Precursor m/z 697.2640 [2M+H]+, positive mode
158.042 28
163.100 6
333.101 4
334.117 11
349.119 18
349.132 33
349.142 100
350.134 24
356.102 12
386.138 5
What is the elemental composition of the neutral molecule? C18H18F2N2O3
Instrument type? Bruker timsTOF Pro 2
Collision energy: 60 eV
Collision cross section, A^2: 253.1
